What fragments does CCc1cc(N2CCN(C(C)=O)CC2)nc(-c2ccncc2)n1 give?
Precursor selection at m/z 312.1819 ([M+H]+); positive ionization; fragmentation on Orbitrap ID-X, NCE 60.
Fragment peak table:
ProductMz:
227.1291, 112.0753, 70.0648, 105.0444, 213.1135, 270.1715, 201.1133, 80.0491, 131.0600, 212.1057, 186.1025, 200.1182, 43.0177, 185.0946, 184.0868, 68.0492, 253.1448, 214.1212, 173.0946, 197.0706
RelativeIntensity:
100, 45, 40, 23, 22, 20, 19, 12, 11, 9, 9, 8, 8, 7, 7, 7, 6, 6, 5, 4
label:
C13H15N4+, C6H10NO+, C4H8N+, C6H5N2+, C12H13N4+, C15H20N5+, C11H13N4+, C5H6N+, C8H7N2+, C12H12N4+, C11H12N3+, -, C2H3O+, C11H11N3+, C11H10N3+, C4H6N+, C15H17N4+, C12H14N4+, C10H11N3+, -
